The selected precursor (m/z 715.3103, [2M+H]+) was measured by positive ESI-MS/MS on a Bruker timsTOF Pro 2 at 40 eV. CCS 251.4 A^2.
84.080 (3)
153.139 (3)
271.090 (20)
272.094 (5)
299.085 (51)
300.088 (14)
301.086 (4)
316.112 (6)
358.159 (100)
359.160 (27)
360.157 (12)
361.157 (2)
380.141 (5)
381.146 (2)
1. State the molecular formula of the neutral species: C19H23N3O2S
2. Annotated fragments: 271.090 C15H15N2OS+, 153.139 C9H17N2+
3. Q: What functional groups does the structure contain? amide; lactam; benzene ring; piperazine; thiazole
4. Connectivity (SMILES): CC(C)N1C(=O)CN(C(=O)c2nc(-c3ccccc3)cs2)CC1(C)C
